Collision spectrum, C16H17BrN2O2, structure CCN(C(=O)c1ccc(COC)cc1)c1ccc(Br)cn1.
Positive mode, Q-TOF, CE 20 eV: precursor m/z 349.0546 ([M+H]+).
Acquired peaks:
|| m/z || int ||
|| 148.0767 || 27 ||
|| 149.0606 || 66 ||
|| 176.1078 || 100 ||
|| 226.9819 || 3 ||
|| 349.0554 || 74 ||
